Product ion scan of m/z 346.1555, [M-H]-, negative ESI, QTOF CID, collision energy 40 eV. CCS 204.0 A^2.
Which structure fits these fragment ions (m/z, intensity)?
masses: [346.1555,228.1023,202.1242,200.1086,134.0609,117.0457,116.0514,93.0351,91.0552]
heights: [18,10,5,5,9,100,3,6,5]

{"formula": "C21H21N3O2", "groups": "amide; nitrile; benzene ring; piperidine", "smiles": "Cc1ccccc1C(=O)N1CCC(C(=O)Nc2cccc(C#N)c2)CC1"}
